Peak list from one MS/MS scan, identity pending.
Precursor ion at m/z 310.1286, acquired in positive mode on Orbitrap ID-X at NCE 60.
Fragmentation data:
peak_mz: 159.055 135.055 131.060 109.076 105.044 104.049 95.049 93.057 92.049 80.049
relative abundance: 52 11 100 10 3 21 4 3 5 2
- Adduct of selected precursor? [M+H]+
- Formula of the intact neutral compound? C16H15N5O2
- Structure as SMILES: O=C(NCc1cccnc1)NCc1nccnc1-c1ccco1
